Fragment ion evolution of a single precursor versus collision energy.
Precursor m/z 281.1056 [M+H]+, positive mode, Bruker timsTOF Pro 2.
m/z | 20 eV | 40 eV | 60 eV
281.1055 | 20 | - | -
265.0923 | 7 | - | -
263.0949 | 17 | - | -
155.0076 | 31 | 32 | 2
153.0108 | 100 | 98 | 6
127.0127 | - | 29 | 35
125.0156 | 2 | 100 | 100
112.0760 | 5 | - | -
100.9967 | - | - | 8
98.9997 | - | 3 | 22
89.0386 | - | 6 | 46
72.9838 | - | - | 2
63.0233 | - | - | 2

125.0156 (C7H6Cl+) becomes the base peak at high energy, while 153.0108 (C8H6ClO+) holds that role at low energy.
Fragments: 263.0949 C14H16ClN2O+; 153.0108 C8H6ClO+; 125.0156 C7H6Cl+; 89.0386 C7H5+
Formula: C14H17ClN2O2
Smiles: Cc1c(Cl)cccc1C(=O)NCC1CCCC(=O)N1
Name: 3-chloro-2-methyl-N-{[(2R)-6-oxopiperidin-2-yl]methyl}benzamide
